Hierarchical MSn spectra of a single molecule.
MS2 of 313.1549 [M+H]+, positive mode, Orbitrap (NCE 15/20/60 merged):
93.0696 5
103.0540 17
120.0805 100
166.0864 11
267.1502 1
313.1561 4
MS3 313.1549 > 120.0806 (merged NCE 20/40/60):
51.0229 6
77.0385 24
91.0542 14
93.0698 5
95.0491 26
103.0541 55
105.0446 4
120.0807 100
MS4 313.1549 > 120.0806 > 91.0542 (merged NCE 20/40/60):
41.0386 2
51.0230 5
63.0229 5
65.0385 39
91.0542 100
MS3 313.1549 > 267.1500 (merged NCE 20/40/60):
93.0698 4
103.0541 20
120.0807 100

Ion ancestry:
C18H21N2O3+ -(C10H11NO3)-> C8H10N+ -(CH3N)-> C7H7+
C18H21N2O3+ -(CH2O2)-> C17H19N2O+
Determine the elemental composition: C18H20N2O3. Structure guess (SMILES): c1(CC(NC(=O)C(N)Cc2ccccc2)C(=O)O)ccccc1. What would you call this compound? H-phe-phe-oh.
